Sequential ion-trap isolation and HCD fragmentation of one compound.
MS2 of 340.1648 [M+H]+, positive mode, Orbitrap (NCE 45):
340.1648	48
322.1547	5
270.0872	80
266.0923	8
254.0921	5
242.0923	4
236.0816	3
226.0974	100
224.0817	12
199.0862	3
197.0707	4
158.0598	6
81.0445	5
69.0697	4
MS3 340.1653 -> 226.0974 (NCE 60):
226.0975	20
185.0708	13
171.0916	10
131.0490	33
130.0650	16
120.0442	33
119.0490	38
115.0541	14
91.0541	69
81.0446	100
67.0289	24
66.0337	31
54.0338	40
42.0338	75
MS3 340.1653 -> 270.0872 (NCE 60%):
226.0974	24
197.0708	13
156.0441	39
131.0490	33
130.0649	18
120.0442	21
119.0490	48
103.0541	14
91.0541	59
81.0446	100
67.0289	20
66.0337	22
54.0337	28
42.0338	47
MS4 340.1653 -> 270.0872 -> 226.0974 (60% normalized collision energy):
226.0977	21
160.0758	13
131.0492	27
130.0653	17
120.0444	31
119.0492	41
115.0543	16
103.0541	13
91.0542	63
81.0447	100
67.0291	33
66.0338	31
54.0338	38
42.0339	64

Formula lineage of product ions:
C19H22N3O3+ -(C6H10O2)-> C13H12N3O+
C19H22N3O3+ -(C5H10)-> C14H12N3O3+ -(CO2)-> C13H12N3O+
Determine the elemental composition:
C19H21N3O3
Proposed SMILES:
Cc1cc(-c2ccc(OCCC(C)C)cc2)nc2cc(C(=O)O)nn12
What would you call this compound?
7-methyl-5-[4-(3-methylbutoxy)phenyl]pyrazolo[1,5-a]pyrimidine-2-carboxylic acid
